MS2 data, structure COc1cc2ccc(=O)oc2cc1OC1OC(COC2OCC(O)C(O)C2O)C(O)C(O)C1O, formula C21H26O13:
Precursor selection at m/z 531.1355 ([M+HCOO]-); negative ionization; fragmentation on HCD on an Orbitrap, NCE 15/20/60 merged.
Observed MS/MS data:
|m/z|rel. int. %|
|:---|:---|
|191.0340|100|
|176.0106|56|
